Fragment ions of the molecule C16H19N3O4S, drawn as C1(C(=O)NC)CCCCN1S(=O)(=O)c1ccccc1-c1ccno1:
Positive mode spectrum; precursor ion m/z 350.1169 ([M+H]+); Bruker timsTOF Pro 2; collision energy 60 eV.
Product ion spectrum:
82.065 42 C5H8N+
83.073 29 C5H9N+
84.081 302 C5H10N+
89.039 999
90.034 33 C6H4N+
97.011 173 C5H5S+
101.039 60
108.003 35
109.011 176
116.050 431 C8H6N+
125.006 91 C6H5OS+
134.006 68 C7H4NS+
135.999 76
144.045 36 C9H6NO+
151.993 27
153.001 318 C7H5O2S+
CCS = 170.2
